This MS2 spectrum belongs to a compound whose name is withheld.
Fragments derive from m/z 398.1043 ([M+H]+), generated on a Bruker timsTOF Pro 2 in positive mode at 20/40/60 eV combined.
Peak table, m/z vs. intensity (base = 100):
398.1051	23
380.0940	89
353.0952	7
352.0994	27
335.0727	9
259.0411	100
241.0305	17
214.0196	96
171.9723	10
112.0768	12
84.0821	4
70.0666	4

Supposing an [M+H]+ ion, M works out to 398.1043 - 1.0073 = 397.0970 Da.
10 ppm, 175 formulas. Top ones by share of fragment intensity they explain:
C10H21F2N3O9S +0.9 ppm, 95%
C13H18ClF2N5O5 +1.4 ppm, 95%
C18H21Cl2N3O3 +2.6 ppm, 95%
Equal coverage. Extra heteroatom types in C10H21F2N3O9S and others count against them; C18H21Cl2N3O3 stands (+2.6 ppm, RDBE 9).
Fragments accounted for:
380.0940 C18H20Cl2N3O2+, loss of water (H2O)
352.0994 C17H20Cl2N3O+, loss of CH2O2
259.0411 C11H13Cl2N2O+, loss of C7H9NO2
241.0305 C11H11Cl2N2+, loss of C7H11NO3
214.0196 C10H10Cl2N+, loss of C8H12N2O3
The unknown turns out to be N-[1-(2,4-dichlorophenyl)-2-oxopiperidin-3-yl]-7-oxoazepane-2-carboxamide; its formula is C18H21Cl2N3O3 and its SMILES is O=C1CCCCC(C(=O)NC2CCCN(c3ccc(Cl)cc3Cl)C2=O)N1.
